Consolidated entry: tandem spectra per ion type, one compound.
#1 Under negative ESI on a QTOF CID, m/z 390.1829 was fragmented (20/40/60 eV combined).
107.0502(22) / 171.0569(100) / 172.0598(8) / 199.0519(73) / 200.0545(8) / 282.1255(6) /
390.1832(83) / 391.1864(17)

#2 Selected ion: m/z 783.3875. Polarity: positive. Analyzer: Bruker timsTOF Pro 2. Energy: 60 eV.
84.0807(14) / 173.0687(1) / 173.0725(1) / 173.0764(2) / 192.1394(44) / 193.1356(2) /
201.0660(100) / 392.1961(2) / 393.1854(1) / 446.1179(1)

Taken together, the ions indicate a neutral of 391.1902 from 390.1829 as [M-H]-, 391.1901 from 783.3875 as [2M+H]+.
Give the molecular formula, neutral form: C23H25N3O3. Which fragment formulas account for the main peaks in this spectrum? from the [M-H]- precursor, 282.1255 C16H16N3O2-, 199.0519 C11H7N2O2-, 171.0569 C10H7N2O-, 107.0502 C7H7O-. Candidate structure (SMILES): Cc1ccc(OC2CCN(C(=O)CCc3nc4ccccc4c(=O)[nH]3)CC2)cc1.
